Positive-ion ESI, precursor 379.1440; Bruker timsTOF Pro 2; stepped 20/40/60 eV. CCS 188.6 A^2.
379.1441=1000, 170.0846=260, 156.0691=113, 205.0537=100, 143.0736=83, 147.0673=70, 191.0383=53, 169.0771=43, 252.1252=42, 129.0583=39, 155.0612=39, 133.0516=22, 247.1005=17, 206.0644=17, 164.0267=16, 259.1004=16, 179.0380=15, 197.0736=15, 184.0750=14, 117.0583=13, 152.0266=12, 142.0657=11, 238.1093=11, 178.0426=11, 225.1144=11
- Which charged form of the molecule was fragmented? [M+H]+
- Formulas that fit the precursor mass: C20H19ClN6 (+2.0 ppm), C14H26ClF3N2O2S (+3.1 ppm), C19H20F2N2O4 (-6.3 ppm), C12H20F2N8O2S (-8.1 ppm); 120 CHNOPSFCl formulas within 10 ppm
- Neutral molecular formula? C20H19ClN6
- MS2 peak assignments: 252.1252 C14H14N5+, 205.0537 C11H10ClN2+, 191.0383 C10H8ClN2+, 170.0846 C11H10N2+, 156.0691 C10H8N2+, 155.0612 C10H7N2+, 147.0673 C7H7N4+, 129.0583 C9H7N+
- Groups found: nitrile; benzene ring; pyrazole; pyrimidine; aryl chloride
- Structure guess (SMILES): CC1(C)Cc2c(cnn2-c2ccccc2Cl)CN(c2ccnc(C#N)n2)C1
